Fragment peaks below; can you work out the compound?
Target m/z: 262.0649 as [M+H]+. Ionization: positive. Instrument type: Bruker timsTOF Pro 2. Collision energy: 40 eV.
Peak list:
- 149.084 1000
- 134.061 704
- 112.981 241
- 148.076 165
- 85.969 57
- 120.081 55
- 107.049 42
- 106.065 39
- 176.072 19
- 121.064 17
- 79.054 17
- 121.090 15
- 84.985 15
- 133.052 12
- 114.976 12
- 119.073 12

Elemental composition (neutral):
C12H11N3O2S
Name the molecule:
7-methyl-4-(1,2,5-thiadiazole-3-carbonyl)-3,4-dihydro-2H-1,4-benzoxazine
Which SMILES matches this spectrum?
Cc1ccc2c(c1)OCCN2C(=O)c1cnsn1
